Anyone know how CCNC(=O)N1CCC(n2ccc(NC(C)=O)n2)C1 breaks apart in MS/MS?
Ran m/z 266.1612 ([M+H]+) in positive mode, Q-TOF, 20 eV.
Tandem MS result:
S > 30 %: 195.1248 [C9H15N4O+]; 221.1045 [C10H13N4O2+]
M 5–30 %: 108.0563 [C5H6N3+]; 126.0668 [C5H8N3O+]; 178.1004; 179.0939 [C8H11N4O+]; 224.1518 [C10H18N5O+]; 266.1619 [C12H20N5O2+]
W ≤ 5 %: 70.0656 [C4H8N+]; 136.0877 [C7H10N3+]; 177.1141 [C9H13N4+]; 248.1516 [C12H18N5O+]
CCS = 155.8
